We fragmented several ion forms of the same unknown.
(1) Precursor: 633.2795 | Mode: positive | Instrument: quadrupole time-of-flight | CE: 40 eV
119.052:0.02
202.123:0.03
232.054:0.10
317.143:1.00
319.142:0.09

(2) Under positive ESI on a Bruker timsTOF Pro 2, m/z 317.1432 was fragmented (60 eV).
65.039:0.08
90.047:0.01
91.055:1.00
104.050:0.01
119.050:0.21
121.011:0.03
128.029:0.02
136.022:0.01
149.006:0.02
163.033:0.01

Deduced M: 316.1361 from 633.2795 as [2M+H]+; 316.1359 from 317.1432 as [M+H]+.
Formula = C16H20N4OS
Fragments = from the [M+H]+ precursor, 119.050 C8H7O+; 91.055 C7H7+; 65.039 C5H5+
Smiles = Cc1nsc(NCc2cccc(C(=O)N3CCCCC3)c2)n1
Name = 3-methyl-N-{[3-(piperidine-1-carbonyl)phenyl]methyl}-1,2,4-thiadiazol-5-amine
